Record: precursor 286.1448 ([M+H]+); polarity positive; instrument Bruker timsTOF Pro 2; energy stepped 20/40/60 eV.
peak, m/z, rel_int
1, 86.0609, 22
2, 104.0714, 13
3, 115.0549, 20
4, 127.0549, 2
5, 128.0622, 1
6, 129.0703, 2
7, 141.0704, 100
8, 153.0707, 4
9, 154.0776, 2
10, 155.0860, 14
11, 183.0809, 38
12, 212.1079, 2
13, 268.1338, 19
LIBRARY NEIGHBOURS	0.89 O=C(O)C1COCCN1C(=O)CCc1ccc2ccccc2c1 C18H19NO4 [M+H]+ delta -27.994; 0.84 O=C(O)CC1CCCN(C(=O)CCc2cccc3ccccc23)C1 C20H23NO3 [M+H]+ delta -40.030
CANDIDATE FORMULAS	C17H19NO3 (+3.6 ppm), C11H21F2NO5 (-4.4 ppm), C12H25F2NS2 (-7.5 ppm), C12H19F4NO2 (+8.2 ppm); 23 CHNOPSFCl formulas within 10 ppm
FORMULA	C17H19NO3
FRAGMENTS	268.1338 C17H18NO2+, 183.0809 C13H11O+, 155.0860 C12H11+, 153.0707 C12H9+, 141.0704 C11H9+, 104.0714 C4H10NO2+, 86.0609 C4H8NO+
GROUPS	carboxylic acid, amide, benzene ring
SMILES	CC(CNC(=O)CCc1ccc2ccccc2c1)C(=O)O
